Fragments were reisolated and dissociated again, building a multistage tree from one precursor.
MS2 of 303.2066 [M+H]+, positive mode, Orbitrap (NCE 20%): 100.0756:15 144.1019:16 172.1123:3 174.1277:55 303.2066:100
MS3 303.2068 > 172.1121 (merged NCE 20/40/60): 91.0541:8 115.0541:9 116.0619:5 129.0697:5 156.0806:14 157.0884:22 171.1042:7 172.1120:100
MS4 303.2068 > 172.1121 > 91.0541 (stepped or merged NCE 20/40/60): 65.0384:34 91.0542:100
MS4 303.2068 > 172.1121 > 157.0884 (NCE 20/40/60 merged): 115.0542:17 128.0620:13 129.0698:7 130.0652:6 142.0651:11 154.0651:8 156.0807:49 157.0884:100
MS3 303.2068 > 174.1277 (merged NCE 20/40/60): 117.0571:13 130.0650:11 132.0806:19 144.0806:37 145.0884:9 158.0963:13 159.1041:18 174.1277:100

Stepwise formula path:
C18H27N2O2+ -(C6H13NO2)-> C12H14N+ -(CH3)-> C11H11N+
C18H27N2O2+ -(C6H11NO2)-> C12H16N+
1. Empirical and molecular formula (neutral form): C18H26N2O2
2. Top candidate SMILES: Cc1ccc2c(c1)c(C)c(C)n2CC(O)CN1CCOCC1
3. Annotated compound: 1-(4-morpholinyl)-3-(2,3,5-trimethyl-1H-indol-1-yl)-2-propanol
